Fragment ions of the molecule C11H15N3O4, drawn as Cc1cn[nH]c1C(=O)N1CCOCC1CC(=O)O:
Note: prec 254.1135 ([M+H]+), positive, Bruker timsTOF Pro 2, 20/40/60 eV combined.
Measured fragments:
mass_to_charge = np.array([81.0450, 86.0601, 108.0555, 109.0401, 146.0821, 152.0816, 194.0930, 236.1037, 254.1149])
abundance = np.array([26, 72, 22, 999, 90, 37, 564, 103, 51])
ion = ["C4H5N2+", "C4H8NO+", "C5H6N3+", "C5H5N2O+", "C6H12NO3+", "C7H10N3O+", "C9H12N3O2+", "C11H14N3O3+", "C11H16N3O4+"]
CCS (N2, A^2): 152.0
